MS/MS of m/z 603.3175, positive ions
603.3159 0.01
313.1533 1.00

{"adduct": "[2M+Na]+", "formula": "C16H22N2O3", "fragments": "313.1533 C16H22N2NaO3+", "instrument": "Bruker timsTOF Pro 2", "collision_energy": "20 eV", "ccs": "246.2"}
